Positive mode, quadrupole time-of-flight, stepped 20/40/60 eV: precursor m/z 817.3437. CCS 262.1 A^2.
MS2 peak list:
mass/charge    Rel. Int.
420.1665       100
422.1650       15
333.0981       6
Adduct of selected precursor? [2M+Na]+
Elemental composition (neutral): C19H28ClN3O4
Precursor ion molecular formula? C38H56Cl2N6NaO8+
